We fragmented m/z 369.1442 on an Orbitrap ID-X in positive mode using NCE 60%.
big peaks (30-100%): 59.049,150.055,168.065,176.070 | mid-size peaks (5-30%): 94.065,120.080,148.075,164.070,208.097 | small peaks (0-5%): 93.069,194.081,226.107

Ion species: [M+H]+. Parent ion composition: C20H21N2O5+. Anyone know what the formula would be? C20H20N2O5. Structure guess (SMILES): c1cc2occc(=O)c2cc1NC(=O)c1c(C)cc(C)n(CCOC)c1=O.
